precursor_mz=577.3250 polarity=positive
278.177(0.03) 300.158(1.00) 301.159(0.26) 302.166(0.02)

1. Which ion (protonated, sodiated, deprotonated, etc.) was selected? [2M+Na]+
2. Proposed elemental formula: C16H23NO3
3. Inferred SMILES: COCc1ccc(C(=O)N2CCC3(CCCCC3)C2)o1
4. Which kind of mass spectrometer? Bruker timsTOF Pro 2
5. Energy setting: 40 eV
6. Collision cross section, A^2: 249.1
